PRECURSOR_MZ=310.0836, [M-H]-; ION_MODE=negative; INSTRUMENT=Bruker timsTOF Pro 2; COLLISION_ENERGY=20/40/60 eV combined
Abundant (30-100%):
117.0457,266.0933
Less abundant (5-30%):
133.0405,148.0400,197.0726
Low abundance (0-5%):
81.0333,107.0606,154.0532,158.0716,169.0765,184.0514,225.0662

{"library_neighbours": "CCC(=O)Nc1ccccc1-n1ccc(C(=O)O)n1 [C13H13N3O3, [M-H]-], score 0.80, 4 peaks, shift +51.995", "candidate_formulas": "C16H19ClFNS (-0.6 ppm), C16H13N3O4 (+0.9 ppm), C9H13N9O2S (-1.3 ppm), C19H12F3N (-4.2 ppm), C16H16ClF2NO (+6.5 ppm); 50 CHNOPSFCl formulas within 10 ppm", "formula": "C16H13N3O4", "rdbe": "12", "name": "1-[2-(2-methylfuran-3-amido)phenyl]-1H-pyrazole-3-carboxylic acid", "smiles": "Cc1occc1C(=O)Nc1ccccc1-n1ccc(C(=O)O)n1"}
